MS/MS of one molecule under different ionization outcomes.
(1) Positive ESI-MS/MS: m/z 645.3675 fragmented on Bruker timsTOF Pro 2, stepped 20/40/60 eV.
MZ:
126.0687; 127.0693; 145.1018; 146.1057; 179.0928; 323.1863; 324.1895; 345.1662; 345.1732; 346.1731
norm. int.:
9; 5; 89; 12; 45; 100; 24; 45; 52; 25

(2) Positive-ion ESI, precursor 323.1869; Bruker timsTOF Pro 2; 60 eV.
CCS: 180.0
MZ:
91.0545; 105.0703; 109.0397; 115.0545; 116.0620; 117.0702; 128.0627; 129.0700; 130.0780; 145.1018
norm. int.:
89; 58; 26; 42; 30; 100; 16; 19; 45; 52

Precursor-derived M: 322.1801 from 645.3675 as [2M+H]+, 322.1796 from 323.1869 as [M+H]+.
What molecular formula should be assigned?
C19H22N4O
Peak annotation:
from the [2M+H]+ precursor, 323.1863 C19H23N4O+; 179.0928 C8H11N4O+; 145.1018 C11H13+
Annotated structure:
Cc1c(C(=O)NC2c3ccccc3CCC2C)cnn1CCC#N
Proper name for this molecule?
1-(2-cyanoethyl)-5-methyl-N-(2-methyl-1,2,3,4-tetrahydronaphthalen-1-yl)-1H-pyrazole-4-carboxamide
